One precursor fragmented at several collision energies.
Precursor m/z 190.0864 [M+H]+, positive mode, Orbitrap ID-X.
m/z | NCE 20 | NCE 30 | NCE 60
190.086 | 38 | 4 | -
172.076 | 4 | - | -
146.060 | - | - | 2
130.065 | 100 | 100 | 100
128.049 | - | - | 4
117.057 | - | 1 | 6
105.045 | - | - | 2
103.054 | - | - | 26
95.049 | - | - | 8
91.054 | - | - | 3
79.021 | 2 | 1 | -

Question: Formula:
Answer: C11H11NO2
Question: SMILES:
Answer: O=C(O)CCn1ccc2ccccc21
Question: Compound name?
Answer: 3-(1H-indol-1-yl)propanoic acid
